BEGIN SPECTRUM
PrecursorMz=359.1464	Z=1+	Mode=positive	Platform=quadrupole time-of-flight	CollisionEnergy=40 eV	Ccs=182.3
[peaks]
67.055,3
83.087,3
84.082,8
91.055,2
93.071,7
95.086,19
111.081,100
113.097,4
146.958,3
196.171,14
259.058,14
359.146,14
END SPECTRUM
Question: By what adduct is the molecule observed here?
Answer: [M+H]+
Question: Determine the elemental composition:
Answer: C16H26N2O3S2
Question: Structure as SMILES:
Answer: CC1CC(CN2CCC(NS(=O)(=O)c3cccs3)CC2)CCO1
